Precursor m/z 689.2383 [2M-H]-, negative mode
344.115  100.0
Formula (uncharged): C19H15N5O2
Instrument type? Bruker timsTOF Pro 2
Collision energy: 20 eV
Collision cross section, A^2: 271.7
